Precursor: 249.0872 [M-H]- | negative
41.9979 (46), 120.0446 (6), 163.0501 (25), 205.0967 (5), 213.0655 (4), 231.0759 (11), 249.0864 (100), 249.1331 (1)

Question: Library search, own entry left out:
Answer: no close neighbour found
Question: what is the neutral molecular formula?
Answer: C12H14N2O4
Question: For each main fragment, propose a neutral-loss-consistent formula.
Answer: 231.0759 C12H11N2O3-; 205.0967 C11H13N2O2-; 163.0501 C8H7N2O2-; 120.0446 C7H6NO-; 41.9979 CNO-
Question: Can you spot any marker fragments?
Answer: 41.9979 = cyanate
Question: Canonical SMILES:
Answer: NC(=O)c1cccc(C(=O)NCCCC(=O)O)c1
Question: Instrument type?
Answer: Orbitrap ID-X
Question: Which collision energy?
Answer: stepped or merged NCE 20/30/60
